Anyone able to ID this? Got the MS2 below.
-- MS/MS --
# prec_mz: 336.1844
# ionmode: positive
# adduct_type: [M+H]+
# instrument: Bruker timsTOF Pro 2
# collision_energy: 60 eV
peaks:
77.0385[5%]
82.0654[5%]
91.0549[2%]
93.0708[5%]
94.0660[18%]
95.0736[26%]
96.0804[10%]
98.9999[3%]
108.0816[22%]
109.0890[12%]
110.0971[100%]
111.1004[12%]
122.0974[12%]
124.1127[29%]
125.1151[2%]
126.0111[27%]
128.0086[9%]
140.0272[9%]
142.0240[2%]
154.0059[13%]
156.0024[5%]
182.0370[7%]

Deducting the [M+H]+ adduct from the precursor gives 336.1844 - 1.0073 = 335.1771 Da.
10 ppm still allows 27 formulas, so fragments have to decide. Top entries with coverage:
C18H26ClN3O +2.0 ppm, 91%
C17H26N3O2P +2.6 ppm, 91%
C16H22FN5O2 +4.1 ppm, 91%
Fragments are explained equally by C18H26ClN3O and C17H26N3O2P; identified formula C18H26ClN3O (+2.0 ppm, RDBE 7).
Peak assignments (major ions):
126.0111 C6H5ClN+, loss of C12H22N2O
124.1127 C8H14N+, loss of C10H13ClN2O
110.0971 C7H12N+, loss of C11H15ClN2O
108.0816 C7H10N+, loss of C11H17ClN2O
95.0736 C6H9N+, loss of C12H18ClN2O
Verdict: CN1CC2(C)CN(CCC(=O)Nc3ccc(Cl)cc3)CC2(C)C1 (formula C18H26ClN3O).
Mirror-image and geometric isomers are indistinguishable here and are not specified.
